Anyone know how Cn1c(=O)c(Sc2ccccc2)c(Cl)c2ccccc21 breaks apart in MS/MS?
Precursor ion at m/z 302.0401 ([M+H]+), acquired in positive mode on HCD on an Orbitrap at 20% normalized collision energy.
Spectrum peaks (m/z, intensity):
strong (>30%): 302.0399 [C16H13ClNOS+]
medium (5-30%): 242.0035 223.9931 [C10H7ClNOS+] 62.0184
weak (<5%): 195.9982 [C9H7ClNS+]
